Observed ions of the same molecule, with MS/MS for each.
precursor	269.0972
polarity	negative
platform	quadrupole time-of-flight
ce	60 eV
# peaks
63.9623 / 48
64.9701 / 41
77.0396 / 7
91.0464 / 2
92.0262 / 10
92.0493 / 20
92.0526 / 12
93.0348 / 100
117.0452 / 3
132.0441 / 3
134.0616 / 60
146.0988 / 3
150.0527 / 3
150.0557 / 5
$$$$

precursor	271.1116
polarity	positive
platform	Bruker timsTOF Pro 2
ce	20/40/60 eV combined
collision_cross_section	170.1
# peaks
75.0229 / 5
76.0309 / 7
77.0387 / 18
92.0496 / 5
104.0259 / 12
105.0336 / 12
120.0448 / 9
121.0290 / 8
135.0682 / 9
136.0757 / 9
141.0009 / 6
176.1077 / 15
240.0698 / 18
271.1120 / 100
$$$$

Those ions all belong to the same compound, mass 270.1045 from 269.0972 as [M-H]-, 270.1043 from 271.1116 as [M+H]+.
Determine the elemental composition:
C12H18N2O3S
Major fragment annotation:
from the [M-H]- precursor, 134.0616 C8H8NO-, 92.0526 C3H10NS-, 92.0493 C6H6N-, 64.9701 HO2S-, 63.9623 O2S-
Write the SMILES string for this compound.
CNC(=O)c1ccc(S(=O)(=O)NCC(C)C)cc1
